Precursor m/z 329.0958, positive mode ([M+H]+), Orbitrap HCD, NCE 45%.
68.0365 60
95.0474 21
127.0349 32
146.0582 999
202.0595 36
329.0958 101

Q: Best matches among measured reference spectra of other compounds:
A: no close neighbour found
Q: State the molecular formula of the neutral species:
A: C15H10F2N6O
Q: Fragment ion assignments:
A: 202.0595 C8H6N6O+; 127.0349 C7H5F2+; 68.0365 C3H4N2+
Q: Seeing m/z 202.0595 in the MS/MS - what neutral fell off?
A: C7H5F2
Q: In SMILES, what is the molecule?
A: O=c1n(Cc2ccc(F)c(F)c2)nc2c(-n3ccnc3)nccn12
